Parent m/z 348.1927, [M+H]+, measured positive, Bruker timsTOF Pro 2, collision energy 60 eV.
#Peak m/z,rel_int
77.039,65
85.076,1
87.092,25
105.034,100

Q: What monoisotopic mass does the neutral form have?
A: 347.1845
Q: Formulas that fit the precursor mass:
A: C18H25N3O4 (+2.6 ppm), C13H26ClN7O2 (+5.1 ppm), C18H28ClF2NO (+7.7 ppm), C9H24F3N9S (+7.7 ppm); 35 CHNOPSFCl formulas within 10 ppm
Q: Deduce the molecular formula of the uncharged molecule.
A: C18H25N3O4
Q: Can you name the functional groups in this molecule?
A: amide; carbamate; benzene ring; piperazine
Q: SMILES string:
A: CC(C)COC(=O)N1CCN(C(=O)CNC(=O)c2ccccc2)CC1
